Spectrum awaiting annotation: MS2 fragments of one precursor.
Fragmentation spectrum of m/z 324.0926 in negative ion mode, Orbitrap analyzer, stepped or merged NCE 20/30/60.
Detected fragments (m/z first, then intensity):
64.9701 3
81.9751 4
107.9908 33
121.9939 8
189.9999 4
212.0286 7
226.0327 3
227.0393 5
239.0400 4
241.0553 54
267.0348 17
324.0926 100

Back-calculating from [M-H]-, 324.0926 + 1.0073 yields a neutral mass of 325.0999 Da.
5 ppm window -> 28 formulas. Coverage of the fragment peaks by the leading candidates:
C16H15N5OS +0.4 ppm, 92%
C11H18F2N3O4P -1.3 ppm, 93%
C13H13F2N5O3 +3.8 ppm, 92%
Explained-intensity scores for C16H15N5OS and C11H18F2N3O4P are indistinguishable; the molecular formula is C16H15N5OS (+0.4 ppm, RDBE 12).
Fragments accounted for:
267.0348 C13H7N4OS-, loss of C3H7N
241.0553 C12H9N4S-, loss of C4H5NO
239.0400 C12H7N4S-, loss of C4H7NO
227.0393 C11H7N4S-, loss of C5H7NO
212.0286 C11H6N3S-, loss of C5H8N2O
Likely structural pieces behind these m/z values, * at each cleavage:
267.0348 *C(=O)CNc1nc(-c2ccccn2)nc2sccc12
241.0553 *CNc1nc(-c2ccccn2)nc2sccc12
239.0400 *CNc1nc(-c2ccccn2)nc2sccc12
227.0393 *Nc1nc(-c2ccccn2)nc2sccc12
Match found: C16H15N5OS / O=C(CNc1nc(-c2ccccn2)nc2sccc12)NC1CC1
